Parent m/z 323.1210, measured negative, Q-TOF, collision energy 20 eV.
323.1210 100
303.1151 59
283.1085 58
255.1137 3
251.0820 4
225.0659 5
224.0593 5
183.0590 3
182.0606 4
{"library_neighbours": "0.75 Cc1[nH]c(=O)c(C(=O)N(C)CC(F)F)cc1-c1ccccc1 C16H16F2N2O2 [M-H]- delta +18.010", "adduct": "[M-H]-", "formula": "C16H18F2N2O3", "fragments": "303.1151 C16H16FN2O3-, 283.1085 C16H15N2O3-, 225.0659 C13H9N2O2-", "groups": "amide, methoxy, benzene ring, pyridine", "smiles": "COCCN(CC(F)F)C(=O)c1cnc2c(C)cccc2c1O"}
